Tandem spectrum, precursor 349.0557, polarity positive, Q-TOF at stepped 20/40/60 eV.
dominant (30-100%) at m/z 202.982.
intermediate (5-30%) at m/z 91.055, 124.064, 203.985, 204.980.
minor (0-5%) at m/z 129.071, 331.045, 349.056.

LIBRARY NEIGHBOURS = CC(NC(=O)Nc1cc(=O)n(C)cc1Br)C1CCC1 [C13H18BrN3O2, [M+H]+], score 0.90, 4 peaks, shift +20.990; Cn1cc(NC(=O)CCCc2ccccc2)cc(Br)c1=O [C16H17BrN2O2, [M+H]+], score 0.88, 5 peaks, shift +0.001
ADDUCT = [M+H]+
NEUTRAL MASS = 348.0473
FORMULA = C16H17BrN2O2
GROUPS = amide; benzene ring; pyridine; aryl bromide
SMILES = Cn1cc(Br)c(=O)c(NC(=O)CCCc2ccccc2)c1
